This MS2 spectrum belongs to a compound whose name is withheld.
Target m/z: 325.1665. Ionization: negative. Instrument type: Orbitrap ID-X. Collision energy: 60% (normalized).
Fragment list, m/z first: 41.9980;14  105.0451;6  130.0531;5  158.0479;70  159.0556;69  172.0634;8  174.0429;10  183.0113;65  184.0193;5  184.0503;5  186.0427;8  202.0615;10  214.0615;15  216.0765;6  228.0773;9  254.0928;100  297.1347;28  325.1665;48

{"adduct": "[M-H]-", "formula": "C18H22N4O2", "smiles": "Cc1ccc2c(=O)c(C(=O)N3CCC(N4CCCC4)C3)c[nH]c2n1"}
